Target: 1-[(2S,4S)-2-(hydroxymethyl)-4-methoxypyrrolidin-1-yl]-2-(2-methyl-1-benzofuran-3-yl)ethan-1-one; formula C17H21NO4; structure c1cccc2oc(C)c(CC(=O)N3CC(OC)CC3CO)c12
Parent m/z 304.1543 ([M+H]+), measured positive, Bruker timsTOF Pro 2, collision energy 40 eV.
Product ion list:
82.0657 (10, C5H8N+), 100.0764 (8, C5H10NO+), 114.0921 (8, C6H12NO+), 115.0551 (6, C9H7+), 117.0702 (3, C9H9+), 132.1025 (10, C6H14NO2+), 145.0657 (100, C10H9O+)
